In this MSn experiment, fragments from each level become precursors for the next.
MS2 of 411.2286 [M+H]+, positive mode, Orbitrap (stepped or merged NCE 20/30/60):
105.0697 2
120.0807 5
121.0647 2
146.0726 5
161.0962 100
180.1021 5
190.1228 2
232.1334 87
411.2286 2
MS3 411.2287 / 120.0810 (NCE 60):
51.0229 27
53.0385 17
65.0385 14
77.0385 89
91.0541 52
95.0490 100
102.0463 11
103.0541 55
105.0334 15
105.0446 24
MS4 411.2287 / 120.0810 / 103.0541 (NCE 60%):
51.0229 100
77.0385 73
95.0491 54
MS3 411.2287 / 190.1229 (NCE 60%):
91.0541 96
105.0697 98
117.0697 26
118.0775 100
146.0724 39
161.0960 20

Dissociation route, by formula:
C24H31N2O4+, minus C16H21NO4 gives C8H10N+, minus H3N gives C8H7+
C24H31N2O4+, minus C12H15NO3 gives C12H16NO+
Formula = C24H30N2O4
Smiles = COC(=O)C(Cc1ccccc1)NC(=O)CCNC(=O)c1ccc(C(C)(C)C)cc1
